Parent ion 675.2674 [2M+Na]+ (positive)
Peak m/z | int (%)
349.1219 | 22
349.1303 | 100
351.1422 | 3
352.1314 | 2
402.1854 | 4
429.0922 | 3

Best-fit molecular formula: C17H18N4O3. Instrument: Bruker timsTOF Pro 2. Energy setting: 20 eV.
